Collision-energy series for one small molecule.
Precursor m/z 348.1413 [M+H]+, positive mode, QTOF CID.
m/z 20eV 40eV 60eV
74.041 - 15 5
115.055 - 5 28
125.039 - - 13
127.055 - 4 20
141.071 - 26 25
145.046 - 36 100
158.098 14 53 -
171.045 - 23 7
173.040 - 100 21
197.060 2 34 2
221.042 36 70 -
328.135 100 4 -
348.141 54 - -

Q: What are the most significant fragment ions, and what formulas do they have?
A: 328.135 C19H19FNO3+, 221.042 C12H7F2O2+, 171.045 C11H7O2+
Q: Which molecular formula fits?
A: C19H19F2NO3
Q: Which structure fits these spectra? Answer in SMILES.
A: O=C(c1cc2ccccc2cc1OC(F)F)N1CCOC2(CCC2)C1
Q: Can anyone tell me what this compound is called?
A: 8-[3-(difluoromethoxy)naphthalene-2-carbonyl]-5-oxa-8-azaspiro[3.5]nonane
